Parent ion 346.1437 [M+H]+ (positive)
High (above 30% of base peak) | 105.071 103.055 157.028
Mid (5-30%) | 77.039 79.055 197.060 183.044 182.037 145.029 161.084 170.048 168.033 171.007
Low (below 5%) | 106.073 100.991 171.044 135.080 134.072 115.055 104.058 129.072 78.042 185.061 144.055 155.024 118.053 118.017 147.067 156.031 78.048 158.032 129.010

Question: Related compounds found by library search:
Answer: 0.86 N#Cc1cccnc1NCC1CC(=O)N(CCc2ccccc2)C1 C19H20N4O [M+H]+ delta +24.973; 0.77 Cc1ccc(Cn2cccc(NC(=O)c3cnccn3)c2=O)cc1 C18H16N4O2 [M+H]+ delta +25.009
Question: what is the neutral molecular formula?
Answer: C17H20ClN5O
Question: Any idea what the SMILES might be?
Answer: Nc1ncnc(NCC2CC(=O)N(CCc3ccccc3)C2)c1Cl
Question: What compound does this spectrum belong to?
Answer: 4-{[(6-amino-5-chloropyrimidin-4-yl)amino]methyl}-1-(2-phenylethyl)pyrrolidin-2-one
Question: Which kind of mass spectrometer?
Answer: Bruker timsTOF Pro 2
Question: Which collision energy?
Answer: 60 eV
Question: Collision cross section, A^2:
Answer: 173.9
